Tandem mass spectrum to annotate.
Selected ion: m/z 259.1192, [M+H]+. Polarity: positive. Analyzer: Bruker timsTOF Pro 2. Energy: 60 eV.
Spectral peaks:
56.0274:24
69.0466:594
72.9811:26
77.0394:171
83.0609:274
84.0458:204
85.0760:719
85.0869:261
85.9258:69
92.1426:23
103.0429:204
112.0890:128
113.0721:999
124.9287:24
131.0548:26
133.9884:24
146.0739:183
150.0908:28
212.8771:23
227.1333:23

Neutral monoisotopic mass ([M+H]+): 259.1192 - 1.0073 = 258.1119 Da
10 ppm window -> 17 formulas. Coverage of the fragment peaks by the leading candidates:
C13H14N4O2 +1.0 ppm, 88%
C10H15FN4O3 -3.5 ppm, 88%
C11H19N2O3P -5.4 ppm, 88%
Candidate C13H14N4O2 preferred (+1.0 ppm, RDBE 9); candidates such as C10H15FN4O3 achieve the same coverage only with more heteroatom kinds.
Fragment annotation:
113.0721 C5H9N2O+, loss of C8H6N2O
85.0760 C4H9N2+, loss of C9H6N2O2
84.0458 C4H6NO+, loss of C9H9N3O
83.0609 C4H7N2+, loss of C9H8N2O2
69.0466 C3H5N2+, loss of C10H10N2O2
Explained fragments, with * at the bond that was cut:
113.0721 *N1CCN(C)C(=O)C1
The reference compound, CN1CCN(c2nc(-c3ccccc3)no2)CC1=O, has the formula C13H14N4O2.
